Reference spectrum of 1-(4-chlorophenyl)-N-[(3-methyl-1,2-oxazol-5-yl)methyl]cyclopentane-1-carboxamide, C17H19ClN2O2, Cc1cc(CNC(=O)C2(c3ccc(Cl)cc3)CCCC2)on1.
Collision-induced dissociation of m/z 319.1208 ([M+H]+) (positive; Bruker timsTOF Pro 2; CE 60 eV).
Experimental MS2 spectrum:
[89.0387,73] [C7H5+] / [96.0446,53] [C5H6NO+] / [99.0001,30] / [125.0156,1000] [C7H6Cl+] / [129.0694,25] [C10H9+]
Ion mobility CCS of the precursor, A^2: 177.2
